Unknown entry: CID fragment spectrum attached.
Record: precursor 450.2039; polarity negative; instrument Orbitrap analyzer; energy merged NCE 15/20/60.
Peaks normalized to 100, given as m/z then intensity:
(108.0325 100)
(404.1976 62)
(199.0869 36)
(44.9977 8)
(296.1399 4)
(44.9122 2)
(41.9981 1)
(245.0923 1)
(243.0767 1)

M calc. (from [M+HCOO]-): 450.2039 - 44.9982 = 405.2057 Da
formula_candidates=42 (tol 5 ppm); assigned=C24H27N3O3; error=+1.1 ppm; rdbe=13
Interpreting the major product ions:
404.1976 C24H26N3O3-, loss of formic acid from the adduct (CH2O2)
296.1399 C17H18N3O2-, loss of C8H10O3
199.0869 C12H11N2O-, loss of C13H17NO4
108.0325 C5H4N2O-, loss of C20H24NO4
Substructures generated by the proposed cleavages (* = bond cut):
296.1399 *CC(C)(C)NC(=O)Nc1ccc(=O)n(Cc2ccccc2)c1
199.0869 *Nc1ccc(=O)n(Cc2ccccc2)c1
108.0325 *Nc1ccc(=O)n(*)c1
Match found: C24H27N3O3 / CC(C)(COCc1ccccc1)NC(=O)Nc1ccc(=O)n(Cc2ccccc2)c1
